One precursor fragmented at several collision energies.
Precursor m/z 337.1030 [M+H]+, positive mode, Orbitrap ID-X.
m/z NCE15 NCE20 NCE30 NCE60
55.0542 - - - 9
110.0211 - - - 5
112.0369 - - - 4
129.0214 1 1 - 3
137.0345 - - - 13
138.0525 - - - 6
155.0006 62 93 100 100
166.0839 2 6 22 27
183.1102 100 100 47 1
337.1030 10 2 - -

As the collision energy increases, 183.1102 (C7H14F3N2+) gives way to 155.0006 (C6H4ClN2O+) as the dominant ion.
- Assign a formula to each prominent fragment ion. 183.1102 C7H14F3N2+, 166.0839 C7H11F3N+, 155.0006 C6H4ClN2O+
- Identify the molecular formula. C13H16ClF3N4O
- Annotation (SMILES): O=C(NCC1CCN(CC(F)(F)F)C1)Nc1cncc(Cl)c1
